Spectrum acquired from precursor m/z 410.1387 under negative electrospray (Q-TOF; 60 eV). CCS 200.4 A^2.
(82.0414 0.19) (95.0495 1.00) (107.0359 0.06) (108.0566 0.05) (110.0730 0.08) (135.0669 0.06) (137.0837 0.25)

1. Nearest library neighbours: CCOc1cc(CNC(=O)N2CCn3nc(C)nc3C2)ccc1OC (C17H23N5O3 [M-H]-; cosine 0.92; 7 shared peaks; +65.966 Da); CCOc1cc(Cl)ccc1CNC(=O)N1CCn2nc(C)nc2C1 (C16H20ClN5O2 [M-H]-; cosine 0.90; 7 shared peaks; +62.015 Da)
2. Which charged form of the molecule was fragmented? [M-H]-
3. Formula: C21H22ClN5O2
4. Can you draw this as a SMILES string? COc1ccccc1C(NC(=O)N1CCn2nc(C)nc2C1)c1ccccc1Cl
5. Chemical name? N-[(2-chlorophenyl)(2-methoxyphenyl)methyl]-2-methyl-5H,6H,7H,8H-[1,2,4]triazolo[1,5-a]pyrazine-7-carboxamide
